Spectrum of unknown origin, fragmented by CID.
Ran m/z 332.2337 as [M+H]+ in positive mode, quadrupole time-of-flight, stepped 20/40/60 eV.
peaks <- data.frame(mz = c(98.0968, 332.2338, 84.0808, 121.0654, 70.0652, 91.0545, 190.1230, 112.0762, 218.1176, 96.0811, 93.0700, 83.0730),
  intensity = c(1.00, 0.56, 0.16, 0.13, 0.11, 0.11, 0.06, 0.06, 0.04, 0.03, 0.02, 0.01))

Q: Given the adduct [M+H]+, what is the neutral mass? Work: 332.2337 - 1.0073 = 331.2264 Da.
Candidates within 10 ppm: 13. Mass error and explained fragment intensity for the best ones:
C19H29N3O2 +1.3 ppm, 100%
C14H30ClN7 +3.9 ppm, 90%
C12H26FN9O +6.0 ppm, 96%
C15H25N9 +9.5 ppm, 86%
Formula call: C19H29N3O2 | +1.3 ppm | RDBE 7
Can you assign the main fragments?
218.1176 C13H16NO2+, loss of C6H14N2
190.1230 C12H16NO+, loss of C7H14N2O
121.0654 C8H9O+, loss of C11H21N3O
112.0762 C6H10NO+, loss of C13H20N2O
98.0968 C6H12N+, loss of C13H18N2O2
91.0545 C7H7+, loss of C12H23N3O2; benzyl/tropylium
84.0808 C5H10N+, loss of C14H20N2O2
70.0652 C4H8N+, loss of C15H22N2O2; pyrrolinium (proline/pyrrolidine immonium)
Fragment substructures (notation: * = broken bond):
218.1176 *Cc1ccccc1OCC(=O)N1CCCC1
121.0654 *COc1ccccc1C*
112.0762 *CC(=O)N1CCCC1
98.0968 *CC1CCCN1C
Everything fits CN1CCCC1CNCc1ccccc1OCC(=O)N1CCCC1, a C19H29N3O2 molecule.
